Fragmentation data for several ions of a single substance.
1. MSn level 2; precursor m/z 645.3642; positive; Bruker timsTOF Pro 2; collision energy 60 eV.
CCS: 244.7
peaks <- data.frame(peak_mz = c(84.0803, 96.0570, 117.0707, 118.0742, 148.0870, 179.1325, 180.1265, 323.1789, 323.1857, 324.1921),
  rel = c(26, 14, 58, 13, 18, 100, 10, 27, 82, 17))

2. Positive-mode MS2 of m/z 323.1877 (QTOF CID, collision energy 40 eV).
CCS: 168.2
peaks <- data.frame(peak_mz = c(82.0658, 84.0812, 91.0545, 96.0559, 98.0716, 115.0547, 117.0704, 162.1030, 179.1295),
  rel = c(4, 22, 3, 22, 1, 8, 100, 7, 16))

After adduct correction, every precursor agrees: 322.1785 from 645.3642 as [2M+H]+, 322.1804 from 323.1877 as [M+H]+.
Formula	C19H22N4O
Fragments	from the [2M+H]+ precursor, 323.1857 C19H23N4O+; 148.0870 C8H10N3+; 117.0707 C9H9+; 96.0570 C4H6N3+; 84.0803 C5H10N+
Smiles	c1ccc2c(c1)C(C(=O)N1CCC(Nc3cccnn3)CC1)CC2
Name	N-[1-(2,3-dihydro-1H-indene-1-carbonyl)piperidin-4-yl]pyridazin-3-amine
